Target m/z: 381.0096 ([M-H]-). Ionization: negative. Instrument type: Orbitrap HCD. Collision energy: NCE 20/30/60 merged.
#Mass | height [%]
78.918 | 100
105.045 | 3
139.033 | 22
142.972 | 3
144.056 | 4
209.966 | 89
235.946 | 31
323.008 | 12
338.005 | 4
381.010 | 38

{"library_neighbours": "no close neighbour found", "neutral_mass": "382.0178", "formula": "C16H11BrN6O", "fragments": "235.946 C8H3BrN3O-; 209.966 C7H5BrN3-; 78.918 Br-", "smiles": "O=C(Nc1n[nH]c2cc(Br)ccc12)c1cc(-c2cccnc2)n[nH]1"}
